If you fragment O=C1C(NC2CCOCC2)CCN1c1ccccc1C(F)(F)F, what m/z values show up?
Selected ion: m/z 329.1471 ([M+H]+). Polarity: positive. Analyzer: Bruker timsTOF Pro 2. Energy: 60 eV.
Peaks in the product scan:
strong (>30%): 154.047 155.051 208.059
medium (5-30%): 84.081 [C5H10N+] 127.036 134.042 151.039 168.024
CCS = 242.0
